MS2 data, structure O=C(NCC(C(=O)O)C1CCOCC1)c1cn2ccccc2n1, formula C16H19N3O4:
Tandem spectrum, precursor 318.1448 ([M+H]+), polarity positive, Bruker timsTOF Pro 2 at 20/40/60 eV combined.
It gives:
[67.0550, 2]|[90.0344, 9]|[95.0496, 28]|[95.0861, 2]|
[97.0653, 2]|[117.0451, 23]|[139.0757, 14]|[145.0401, 100]|
[162.0666, 2]|[163.0515, 4]|[174.0665, 24]|[300.1346, 35]|
[318.1451, 29]
